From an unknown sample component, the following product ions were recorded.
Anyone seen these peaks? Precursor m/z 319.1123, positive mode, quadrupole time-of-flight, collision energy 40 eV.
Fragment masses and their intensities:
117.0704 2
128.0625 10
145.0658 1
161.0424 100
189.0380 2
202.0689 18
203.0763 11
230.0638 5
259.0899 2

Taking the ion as [M+H]+, the neutral mass is 319.1123 - 1.0073 = 318.1050 Da.
67 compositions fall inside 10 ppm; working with C16H18N2O3S (+3.8 ppm; RDBE 9).
Fragment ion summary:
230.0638 C13H12NOS+, loss of C3H7NO2
203.0763 C12H13NS+, loss of C4H6NO3
202.0689 C12H12NS+, loss of C4H7NO3
Proposed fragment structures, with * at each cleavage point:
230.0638 *C(=O)Cc1sc(C)nc1-c1ccc(C)cc1
203.0763 *Cc1sc(C)nc1-c1ccc(C)cc1
202.0689 *Cc1sc(C)nc1-c1ccc(C)cc1
Structure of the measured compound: methyl 2-{2-[2-methyl-4-(4-methylphenyl)-1,3-thiazol-5-yl]acetamido}acetate, C16H18N2O3S, COC(=O)CNC(=O)Cc1sc(C)nc1-c1ccc(C)cc1.
